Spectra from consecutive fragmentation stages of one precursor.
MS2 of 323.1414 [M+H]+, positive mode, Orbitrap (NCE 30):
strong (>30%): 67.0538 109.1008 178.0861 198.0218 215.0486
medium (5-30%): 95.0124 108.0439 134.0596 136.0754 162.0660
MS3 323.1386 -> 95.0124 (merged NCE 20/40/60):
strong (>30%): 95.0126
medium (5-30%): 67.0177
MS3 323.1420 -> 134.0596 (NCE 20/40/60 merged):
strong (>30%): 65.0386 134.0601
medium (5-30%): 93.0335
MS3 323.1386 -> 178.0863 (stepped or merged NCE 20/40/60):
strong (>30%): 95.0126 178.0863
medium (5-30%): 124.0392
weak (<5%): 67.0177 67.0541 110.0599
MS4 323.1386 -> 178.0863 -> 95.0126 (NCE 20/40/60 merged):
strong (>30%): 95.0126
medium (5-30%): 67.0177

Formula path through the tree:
C16H23N2O3S+ -(C8H15NO2S)-> C8H8NO+
1. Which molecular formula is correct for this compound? C16H22N2O3S
2. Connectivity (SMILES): CC(=O)Nc1ccc(S(=O)(=O)NCC2CC3CCC2C3)cc1
